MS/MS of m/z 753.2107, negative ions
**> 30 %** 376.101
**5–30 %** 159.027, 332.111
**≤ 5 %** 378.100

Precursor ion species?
[2M-H]-
What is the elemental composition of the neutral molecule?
C22H19NO3S
Which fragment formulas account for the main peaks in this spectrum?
376.101 C22H18NO3S-; 332.111 C21H18NOS-; 159.027 C10H7S-
Substructures:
carboxylic acid, amide, benzene ring, pyrrolidine, thiophene
Canonical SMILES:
c1ccccc1-c1ccsc1C(=O)N1CC(C(=O)O)C(c2ccccc2)C1
Instrument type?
Bruker timsTOF Pro 2
Energy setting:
40 eV
CCS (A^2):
265.6
